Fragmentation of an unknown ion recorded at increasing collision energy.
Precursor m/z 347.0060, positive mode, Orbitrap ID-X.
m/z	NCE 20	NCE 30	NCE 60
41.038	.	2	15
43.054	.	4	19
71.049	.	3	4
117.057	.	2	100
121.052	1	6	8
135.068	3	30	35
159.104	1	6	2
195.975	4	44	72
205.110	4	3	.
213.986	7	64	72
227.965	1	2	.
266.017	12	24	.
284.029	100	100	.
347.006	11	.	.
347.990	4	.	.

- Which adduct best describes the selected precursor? [M+H]+
- Top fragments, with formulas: 266.017 C12H13BrNO+; 195.975 C8H7BrN+; 43.054 C3H7+; 41.038 C3H5+
- What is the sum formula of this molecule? C12H15BrN2O3S
- Canonical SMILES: CC(C)C(=O)N1CCc2cc(Br)c(S(N)(=O)=O)cc21
